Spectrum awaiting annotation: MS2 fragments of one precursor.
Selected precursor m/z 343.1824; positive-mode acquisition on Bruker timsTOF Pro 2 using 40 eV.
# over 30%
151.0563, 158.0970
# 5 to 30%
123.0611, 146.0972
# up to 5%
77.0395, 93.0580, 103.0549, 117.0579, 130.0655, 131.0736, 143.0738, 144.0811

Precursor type [M+H]+; M(neutral) = 343.1824 - 1.0073 = 342.1751 Da.
Of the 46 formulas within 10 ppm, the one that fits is C20H23FN2O2 (+2.2 ppm, RDBE 10).
Fragment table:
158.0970 C11H12N+, loss of C9H12FNO2
151.0563 C9H8FO+, loss of C11H16N2O
130.0655 C9H8N+, loss of C11H16FNO2
123.0611 C8H8F+, loss of C12H16N2O2
Observed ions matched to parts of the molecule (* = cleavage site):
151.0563 *C(=O)c1cc(C)c(F)c(C)c1
123.0611 *c1cc(C)c(F)c(C)c1
We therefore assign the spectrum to c1ccnc(CC2(O)CCN(C(=O)c3cc(C)c(F)c(C)c3)CC2)c1, a compound of formula C20H23FN2O2.
